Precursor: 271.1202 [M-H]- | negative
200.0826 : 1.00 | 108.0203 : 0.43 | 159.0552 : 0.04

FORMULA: C14H16N4O2
SMILES: Cc1ccc(C(=O)Nc2ccn(CCC(N)=O)n2)cc1
INSTRUMENT: Bruker timsTOF Pro 2
COLLISION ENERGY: 20/40/60 eV combined
CCS: 169.4
